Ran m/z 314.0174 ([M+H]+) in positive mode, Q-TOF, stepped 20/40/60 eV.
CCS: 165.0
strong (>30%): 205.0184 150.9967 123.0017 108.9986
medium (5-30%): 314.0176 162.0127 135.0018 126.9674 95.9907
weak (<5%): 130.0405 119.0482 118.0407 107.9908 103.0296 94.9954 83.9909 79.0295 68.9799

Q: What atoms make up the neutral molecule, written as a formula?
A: C13H7N5OS2
Q: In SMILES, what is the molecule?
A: n1ccnc2nc(Sc3nnc(-c4cccs4)o3)ccc12
